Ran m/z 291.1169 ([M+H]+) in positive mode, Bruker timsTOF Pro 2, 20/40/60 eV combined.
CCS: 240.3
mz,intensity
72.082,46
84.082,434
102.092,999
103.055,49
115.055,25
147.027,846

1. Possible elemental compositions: C11H21ClF2O4 (-0.1 ppm), C15H18N2O2S (+2.5 ppm), C16H19O3P (+8.4 ppm); 37 CHNOPSFCl formulas within 10 ppm
2. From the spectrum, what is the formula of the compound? C15H18N2O2S
3. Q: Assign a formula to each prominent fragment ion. 147.027 C9H7S+, 102.092 C5H12NO+, 84.082 C5H10N+, 72.082 C4H10N+
4. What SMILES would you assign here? O=C(NCc1cc2ccccc2s1)NC1(CCO)CC1
